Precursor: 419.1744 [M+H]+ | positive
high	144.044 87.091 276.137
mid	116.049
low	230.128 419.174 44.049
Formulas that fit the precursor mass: C20H26N4O4S (-0.8 ppm), C17H32F2O5S2 (+2.9 ppm), C22H28Cl2N4 (-4.7 ppm), C17H28Cl2N6O2 (+4.9 ppm); 82 CHNOPSFCl formulas within 5 ppm. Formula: C20H26N4O4S. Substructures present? ester; amide; methoxy; urea; thioether; benzene ring; indole. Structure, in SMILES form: COC(=O)C(CCSC)NC(=O)N1CCN(C(=O)c2c[nH]c3ccccc23)CC1. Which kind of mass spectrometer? Orbitrap ID-X. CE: merged NCE 15/20/60.
